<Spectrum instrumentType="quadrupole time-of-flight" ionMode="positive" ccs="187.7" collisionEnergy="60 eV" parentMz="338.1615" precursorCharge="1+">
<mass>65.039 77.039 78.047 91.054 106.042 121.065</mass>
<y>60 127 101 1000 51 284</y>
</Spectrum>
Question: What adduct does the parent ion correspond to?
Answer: [M+H]+
Question: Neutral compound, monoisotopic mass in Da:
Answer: 337.1539
Question: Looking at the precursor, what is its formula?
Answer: C18H20N5O2+
Question: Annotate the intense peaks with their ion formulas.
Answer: 121.065 C8H9O+, 91.054 C7H7+, 78.047 C6H6+, 77.039 C6H5+, 65.039 C5H5+
Question: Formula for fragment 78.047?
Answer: C6H6+
Question: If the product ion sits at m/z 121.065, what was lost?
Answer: C10H11N5O
Question: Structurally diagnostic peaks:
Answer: 91.054 = benzyl/tropylium; 77.039 = phenyl
Question: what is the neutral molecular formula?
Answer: C18H19N5O2
Question: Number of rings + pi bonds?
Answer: 12
Question: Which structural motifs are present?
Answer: methoxy; urea; benzene ring
Question: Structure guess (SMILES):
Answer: COc1cccc(CNC(=O)Nc2ncn(Cc3ccccc3)n2)c1
